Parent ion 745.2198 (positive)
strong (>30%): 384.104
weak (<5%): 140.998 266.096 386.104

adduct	[2M+Na]+
formula	C19H20FNO3S
groups	amide; sulfone; benzene ring; aryl fluoride
smiles	Cc1ccccc1C(=O)N(Cc1ccccc1F)C1CCS(=O)(=O)C1
instrument	Bruker timsTOF Pro 2
collision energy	60 eV
ccs	262.7
